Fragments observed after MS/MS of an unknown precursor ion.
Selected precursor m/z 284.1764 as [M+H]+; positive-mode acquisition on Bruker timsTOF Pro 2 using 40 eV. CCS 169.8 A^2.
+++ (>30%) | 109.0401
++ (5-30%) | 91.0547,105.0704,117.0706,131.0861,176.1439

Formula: C17H21N3O
Enter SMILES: Cc1[nH]ncc1C(=O)N1CCCC(c2ccccc2)CC1
